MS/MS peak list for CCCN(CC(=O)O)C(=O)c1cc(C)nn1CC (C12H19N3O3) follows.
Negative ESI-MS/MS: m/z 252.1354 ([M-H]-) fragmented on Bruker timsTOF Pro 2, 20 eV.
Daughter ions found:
strong (>30%): 81.047 98.061 109.077 165.091 166.098 190.135 208.146 252.136
CCS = 163.5
